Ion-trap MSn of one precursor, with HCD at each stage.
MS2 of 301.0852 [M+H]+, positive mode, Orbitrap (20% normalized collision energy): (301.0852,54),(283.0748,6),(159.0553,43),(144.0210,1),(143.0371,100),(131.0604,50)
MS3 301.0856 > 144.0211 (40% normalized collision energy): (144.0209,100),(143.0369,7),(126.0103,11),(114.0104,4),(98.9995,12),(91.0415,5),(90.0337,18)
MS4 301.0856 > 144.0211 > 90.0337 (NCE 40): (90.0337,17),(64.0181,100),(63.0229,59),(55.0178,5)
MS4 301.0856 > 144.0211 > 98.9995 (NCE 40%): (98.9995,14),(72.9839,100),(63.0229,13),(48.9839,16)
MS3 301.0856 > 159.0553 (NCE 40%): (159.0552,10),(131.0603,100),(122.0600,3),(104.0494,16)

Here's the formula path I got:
C15H14ClN4O+ -(C6H7ClN2)-> C9H7N2O+
formula: C15H13ClN4O
smiles: O=C(Cc1c[nH]c2ncccc12)NCc1cc(Cl)ccn1
